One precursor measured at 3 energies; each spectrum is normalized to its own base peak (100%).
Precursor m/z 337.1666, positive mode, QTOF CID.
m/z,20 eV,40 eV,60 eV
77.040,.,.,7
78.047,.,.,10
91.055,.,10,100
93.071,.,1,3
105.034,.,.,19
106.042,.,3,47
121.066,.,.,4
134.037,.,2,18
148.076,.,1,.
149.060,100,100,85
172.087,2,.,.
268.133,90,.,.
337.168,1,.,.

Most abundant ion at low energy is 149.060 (C9H9O2+); at high energy it is 91.055 (C7H7+).
adduct	[M+H]+
fragments	268.133 C17H18NO2+; 149.060 C9H9O2+; 105.034 C7H5O+; 91.055 C7H7+
formula	C19H20N4O2
smiles	COc1ccc(C)cc1C(=O)NC(Cn1cncn1)c1ccccc1
